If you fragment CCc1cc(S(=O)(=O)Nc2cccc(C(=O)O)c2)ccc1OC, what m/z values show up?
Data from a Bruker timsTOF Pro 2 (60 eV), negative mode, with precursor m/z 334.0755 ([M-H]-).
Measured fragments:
>30% at m/z 92.050 [C6H6N-] / 120.058 [C8H8O-] / 121.066 [C8H9O-] / 136.053 / 181.053 / 185.028 [C8H9O3S-] / 196.076.
5-30% at m/z 91.042 [C6H5N-].
Collision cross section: 179.0
